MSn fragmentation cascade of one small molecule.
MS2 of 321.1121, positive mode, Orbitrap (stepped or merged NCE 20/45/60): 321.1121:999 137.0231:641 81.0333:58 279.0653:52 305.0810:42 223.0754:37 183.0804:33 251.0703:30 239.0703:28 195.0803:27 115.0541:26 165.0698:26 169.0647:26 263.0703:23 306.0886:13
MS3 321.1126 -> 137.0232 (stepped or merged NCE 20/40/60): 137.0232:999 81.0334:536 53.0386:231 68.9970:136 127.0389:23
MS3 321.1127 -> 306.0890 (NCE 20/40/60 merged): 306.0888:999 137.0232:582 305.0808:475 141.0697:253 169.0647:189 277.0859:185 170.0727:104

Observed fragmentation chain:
C20H17O4+ -(CH3)-> C19H14O4+
{"adduct": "[M+H]+", "formula": "C20H16O4", "smiles": "CC1(C)C=Cc2cc(-c3coc4cc(O)ccc4c3=O)ccc2O1", "name": "Corylin"}
